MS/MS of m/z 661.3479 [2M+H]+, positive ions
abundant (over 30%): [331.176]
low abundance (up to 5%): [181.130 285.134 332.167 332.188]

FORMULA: C17H22N4O3
FRAGMENTS: 331.176 C17H23N4O3+
SMILES: CCOCC1CN(C(=O)c2cncc(O)c2)CC1c1cnn(C)c1
INSTRUMENT: Bruker timsTOF Pro 2
COLLISION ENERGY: 40 eV
CCS: 263.3
